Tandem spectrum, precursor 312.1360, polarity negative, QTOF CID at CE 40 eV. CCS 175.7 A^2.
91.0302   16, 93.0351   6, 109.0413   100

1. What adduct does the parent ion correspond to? [M-H]-
2. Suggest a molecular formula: C17H19N3O3
3. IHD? 10
4. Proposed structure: O=C(NC1CC(=O)N(CCOc2ccccc2)C1)c1ccc[nH]1
5. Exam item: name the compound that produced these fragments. N-[5-oxo-1-(2-phenoxyethyl)pyrrolidin-3-yl]-1H-pyrrole-2-carboxamide
